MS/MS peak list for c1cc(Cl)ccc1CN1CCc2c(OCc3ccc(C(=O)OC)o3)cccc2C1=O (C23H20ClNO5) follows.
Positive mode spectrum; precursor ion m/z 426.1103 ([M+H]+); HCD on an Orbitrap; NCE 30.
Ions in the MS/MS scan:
```
111.0445	2.6 <C6H7O2+>
125.0157	100.0 <C7H6Cl+>
139.0396	76.4 <C7H7O3+>
162.0556	2.2 <C9H8NO2+>
286.0652	2.8
287.0730	5.5
314.1047	3.6 <C17H16NO5+>
426.1133	2.0 <C23H21ClNO5+>
```
